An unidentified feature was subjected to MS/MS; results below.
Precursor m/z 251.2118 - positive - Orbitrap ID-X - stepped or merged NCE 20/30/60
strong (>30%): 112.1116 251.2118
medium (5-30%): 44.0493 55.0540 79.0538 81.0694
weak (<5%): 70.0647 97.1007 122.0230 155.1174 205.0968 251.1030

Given [M+H-H2O]+, one obtains M = 251.2118 + 17.0033 = 268.2151 Da.
At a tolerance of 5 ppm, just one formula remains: C15H28N2O2, with 0.0 ppm error and an RDBE of 3.
Taking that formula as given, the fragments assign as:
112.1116 C7H14N+, loss of C8H13NO
81.0694 C6H9+, loss of C9H18N2O
79.0538 C6H7+, loss of C9H20N2O
55.0540 C4H7+, loss of C11H20N2O
44.0493 C2H6N+, loss of C13H21NO
Formula C15H28N2O2 - structure CN(CC1(O)CCCC1)C(=O)NC1CCCCCC1.
